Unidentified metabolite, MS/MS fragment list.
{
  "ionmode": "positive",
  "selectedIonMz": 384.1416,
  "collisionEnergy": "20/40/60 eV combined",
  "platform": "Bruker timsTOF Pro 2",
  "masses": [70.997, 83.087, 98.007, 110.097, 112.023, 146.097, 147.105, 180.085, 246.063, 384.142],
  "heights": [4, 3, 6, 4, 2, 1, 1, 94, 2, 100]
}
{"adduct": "[M+H]+", "formula": "C17H25N3O3S2", "rdbe": "7", "smiles": "CC(C)(C)c1nc(CS(=O)(=O)Cc2csc(C3CCCCC3)n2)no1", "name": "5-tert-butyl-3-{[(2-cyclohexyl-1,3-thiazol-4-yl)methanesulfonyl]methyl}-1,2,4-oxadiazole"}
